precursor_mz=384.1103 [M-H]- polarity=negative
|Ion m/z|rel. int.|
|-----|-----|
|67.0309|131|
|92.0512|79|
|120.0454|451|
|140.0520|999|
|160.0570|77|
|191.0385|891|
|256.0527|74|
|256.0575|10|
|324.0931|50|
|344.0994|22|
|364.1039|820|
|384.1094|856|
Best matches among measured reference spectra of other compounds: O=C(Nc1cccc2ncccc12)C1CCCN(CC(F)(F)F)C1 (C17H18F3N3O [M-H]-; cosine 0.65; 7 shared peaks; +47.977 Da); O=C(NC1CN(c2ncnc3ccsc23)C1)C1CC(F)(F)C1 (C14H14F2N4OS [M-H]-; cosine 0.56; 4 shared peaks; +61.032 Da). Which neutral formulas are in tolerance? C18H19ClF3N3O (+1.8 ppm), C10H18ClF2N9O3 (-3.5 ppm), C14H23F3N3O2PS (-6.5 ppm), C10H23N7O5S2 (-6.8 ppm); 125 CHNOPSFCl formulas within 10 ppm. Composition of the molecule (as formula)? C18H19ClF3N3O. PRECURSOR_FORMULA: C18H18ClF3N3O-. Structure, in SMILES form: n1ccn(C(CNC(=O)C2CCCC2C(F)(F)F)c2ccc(Cl)cc2)c1. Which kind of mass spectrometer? Bruker timsTOF Pro 2. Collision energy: 20 eV. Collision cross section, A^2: 186.0.
